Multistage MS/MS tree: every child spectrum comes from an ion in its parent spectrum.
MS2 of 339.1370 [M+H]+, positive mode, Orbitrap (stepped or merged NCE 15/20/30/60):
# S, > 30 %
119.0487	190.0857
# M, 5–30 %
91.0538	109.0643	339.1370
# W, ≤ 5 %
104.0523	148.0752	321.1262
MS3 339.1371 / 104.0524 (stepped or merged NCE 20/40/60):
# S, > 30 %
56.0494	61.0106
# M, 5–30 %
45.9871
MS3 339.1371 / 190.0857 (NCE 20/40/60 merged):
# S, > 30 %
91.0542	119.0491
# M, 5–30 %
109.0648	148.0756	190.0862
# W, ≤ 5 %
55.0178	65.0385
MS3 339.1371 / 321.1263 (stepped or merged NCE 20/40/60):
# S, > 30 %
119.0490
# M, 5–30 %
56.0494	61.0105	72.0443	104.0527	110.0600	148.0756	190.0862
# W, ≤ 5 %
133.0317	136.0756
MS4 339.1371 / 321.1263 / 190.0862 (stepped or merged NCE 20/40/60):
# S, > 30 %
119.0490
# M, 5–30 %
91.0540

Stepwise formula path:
C16H23N2O4S+, minus C12H13NO4 gives C4H10NS+
C16H23N2O4S+, minus C5H11NO2S gives C11H12NO2+
C16H23N2O4S+, minus H2O gives C16H21N2O3S+, minus C5H9NOS gives C11H12NO2+
- Empirical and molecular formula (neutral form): C16H22N2O4S
- What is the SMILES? CSCCC(NC(=O)CCNC(=O)c1ccc(C)cc1)C(=O)O
